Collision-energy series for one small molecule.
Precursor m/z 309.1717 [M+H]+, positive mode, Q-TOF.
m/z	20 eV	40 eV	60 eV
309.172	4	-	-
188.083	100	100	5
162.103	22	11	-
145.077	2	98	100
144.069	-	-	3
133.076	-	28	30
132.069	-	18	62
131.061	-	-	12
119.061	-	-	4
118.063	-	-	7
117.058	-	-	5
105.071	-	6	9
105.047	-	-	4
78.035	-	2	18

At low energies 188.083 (C10H10N3O+) dominates the spectrum; 145.077 (C9H9N2+) does so at high energies.
FRAGMENTS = 188.083 C10H10N3O+, 162.103 C9H12N3+, 145.077 C9H9N2+, 133.076 C8H9N2+, 132.069 C8H8N2+, 131.061 C8H7N2+
FORMULA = C18H20N4O
SMILES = Cc1cccc(CNC(=O)NCCc2cn3ccccc3n2)c1
